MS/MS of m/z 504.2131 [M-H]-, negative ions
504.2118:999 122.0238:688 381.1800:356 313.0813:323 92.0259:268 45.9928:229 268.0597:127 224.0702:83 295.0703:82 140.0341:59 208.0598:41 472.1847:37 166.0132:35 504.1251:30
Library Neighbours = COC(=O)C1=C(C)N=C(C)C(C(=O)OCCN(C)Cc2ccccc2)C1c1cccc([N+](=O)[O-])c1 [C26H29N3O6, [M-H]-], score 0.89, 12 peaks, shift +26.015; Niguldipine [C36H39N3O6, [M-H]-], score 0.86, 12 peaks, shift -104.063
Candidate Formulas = C31H36ClNOS (-0.5 ppm), C17H33F2N5O10 (+1.6 ppm), C28H31N3O6 (-1.8 ppm), C29H27N7O2 (-4.4 ppm); 127 CHNOPSFCl formulas within 5 ppm
Formula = C28H31N3O6
Rdbe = 15
Class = Organoheterocyclic compounds > Piperidines > Benzylpiperidines
Name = Benidipine
Smiles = c1ccc(C2C(C(=O)OC)=C(C)NC(C)=C2C(=O)OC2CCCN(Cc3ccccc3)C2)cc1[N+](=O)[O-]
Instrument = Orbitrap ID-X
Collision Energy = NCE 20
